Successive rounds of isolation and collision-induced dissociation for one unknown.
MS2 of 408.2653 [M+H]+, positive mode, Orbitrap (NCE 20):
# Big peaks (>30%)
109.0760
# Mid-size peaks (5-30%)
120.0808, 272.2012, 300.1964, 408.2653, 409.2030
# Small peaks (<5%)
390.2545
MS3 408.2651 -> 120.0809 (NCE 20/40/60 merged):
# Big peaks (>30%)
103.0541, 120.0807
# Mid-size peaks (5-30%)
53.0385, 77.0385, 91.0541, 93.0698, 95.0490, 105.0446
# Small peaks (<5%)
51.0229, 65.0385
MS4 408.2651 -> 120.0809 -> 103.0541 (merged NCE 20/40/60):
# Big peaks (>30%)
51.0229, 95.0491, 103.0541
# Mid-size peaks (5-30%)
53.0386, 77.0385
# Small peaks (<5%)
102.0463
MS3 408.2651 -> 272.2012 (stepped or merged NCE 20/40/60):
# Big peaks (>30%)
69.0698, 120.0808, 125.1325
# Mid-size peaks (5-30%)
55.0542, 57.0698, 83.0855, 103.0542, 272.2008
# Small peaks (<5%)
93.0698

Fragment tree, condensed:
C25H34N3O2+ -(C17H24N2O2)-> C8H10N+ -(H3N)-> C8H7+
C25H34N3O2+ -(C7H8N2O)-> C18H26NO+
Question: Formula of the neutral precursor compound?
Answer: C25H33N3O2
Question: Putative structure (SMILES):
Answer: CC(C)C1CCC(C(=O)NC(Cc2ccccc2)C(=O)NCc2ccccn2)CC1
